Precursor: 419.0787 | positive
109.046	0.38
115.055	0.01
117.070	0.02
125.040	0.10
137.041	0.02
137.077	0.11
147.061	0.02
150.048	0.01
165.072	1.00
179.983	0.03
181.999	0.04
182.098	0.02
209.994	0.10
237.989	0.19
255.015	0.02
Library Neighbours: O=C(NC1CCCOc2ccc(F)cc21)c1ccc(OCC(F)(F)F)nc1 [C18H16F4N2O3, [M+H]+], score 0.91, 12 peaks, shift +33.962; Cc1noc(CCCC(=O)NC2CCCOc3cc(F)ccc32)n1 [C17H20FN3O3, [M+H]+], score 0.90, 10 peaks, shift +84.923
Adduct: [M+H]+
Candidate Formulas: C18H15ClF4N2O3 (+1.7 ppm), C16H29Cl2O2PS2 (-2.2 ppm), C19H16FN2O6P (-3.8 ppm), C11H12F2N10O4S (-4.2 ppm), C20H14F3N2O3P (+4.8 ppm); 287 CHNOPSFCl formulas within 10 ppm
Formula: C18H15ClF4N2O3
Smiles: C1(NC(=O)Cn2cc(C(F)(F)F)cc(Cl)c2=O)CCCOc2ccc(F)cc21
Instrument: Bruker timsTOF Pro 2
Collision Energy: 20/40/60 eV combined
Ccs: 190.4
